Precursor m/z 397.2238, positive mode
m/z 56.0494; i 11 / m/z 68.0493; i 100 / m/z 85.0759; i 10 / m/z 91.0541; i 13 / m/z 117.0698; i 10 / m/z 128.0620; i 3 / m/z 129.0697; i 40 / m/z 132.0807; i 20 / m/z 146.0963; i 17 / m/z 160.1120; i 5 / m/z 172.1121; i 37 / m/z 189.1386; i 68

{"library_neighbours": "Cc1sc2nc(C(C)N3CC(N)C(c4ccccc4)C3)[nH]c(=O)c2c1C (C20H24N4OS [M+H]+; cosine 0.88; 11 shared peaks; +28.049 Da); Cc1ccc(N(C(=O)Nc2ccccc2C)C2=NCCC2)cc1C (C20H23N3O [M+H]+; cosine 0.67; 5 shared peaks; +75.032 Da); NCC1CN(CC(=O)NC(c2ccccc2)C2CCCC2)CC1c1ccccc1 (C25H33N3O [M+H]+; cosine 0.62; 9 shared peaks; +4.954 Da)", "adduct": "[M+H]+", "candidate_formulas": "C22H28N4O3 (+1.0 ppm), C19H29FN4O4 (-1.9 ppm), C13H33N8O2PS (-4.9 ppm); 34 CHNOPSFCl formulas within 5 ppm", "formula": "C22H28N4O3", "diagnostic_ions": "91.0541 = benzyl/tropylium", "smiles": "CC(C(=O)N1CCN(C(=O)c2ccco2)CC1)N1CC(N)C(c2ccccc2)C1", "instrument": "Orbitrap ID-X", "collision_energy": "NCE 60%"}
